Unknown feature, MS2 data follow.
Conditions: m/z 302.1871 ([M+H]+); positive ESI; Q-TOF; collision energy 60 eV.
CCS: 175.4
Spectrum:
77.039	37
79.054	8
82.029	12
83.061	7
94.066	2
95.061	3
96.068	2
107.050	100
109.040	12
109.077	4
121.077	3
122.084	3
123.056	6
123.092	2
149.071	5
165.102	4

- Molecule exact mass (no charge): 301.1790
- PRECURSOR_FORMULA: C17H24N3O2+
- List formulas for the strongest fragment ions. 109.040 C5H5N2O+, 107.050 C7H7O+, 77.039 C6H5+
- Assignment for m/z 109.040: C5H5N2O+
- Loss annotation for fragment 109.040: C12H19NO
- Which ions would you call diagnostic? 107.050 = hydroxybenzyl, 77.039 = phenyl
- What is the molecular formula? C17H23N3O2
- Determine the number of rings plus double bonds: 8
- What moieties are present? amide, phenol, benzene ring, pyrazole
- Name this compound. 3-tert-butyl-N-[(4-hydroxyphenyl)methyl]-N,1-dimethyl-1H-pyrazole-4-carboxamide
- Elucidated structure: CC(C)(C)c1nn(C)cc1C(=O)N(C)Cc1ccc(O)cc1
